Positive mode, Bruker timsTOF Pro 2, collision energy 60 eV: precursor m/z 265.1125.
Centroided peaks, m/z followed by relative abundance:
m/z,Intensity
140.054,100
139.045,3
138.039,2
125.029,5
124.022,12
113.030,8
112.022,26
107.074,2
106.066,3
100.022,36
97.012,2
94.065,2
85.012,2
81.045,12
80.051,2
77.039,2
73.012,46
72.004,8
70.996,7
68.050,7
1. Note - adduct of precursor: [M+H]+
2. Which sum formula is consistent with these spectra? C12H16N4OS
3. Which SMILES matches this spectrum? Cc1csc(C(C)(C)NC(=O)Cn2cccn2)n1
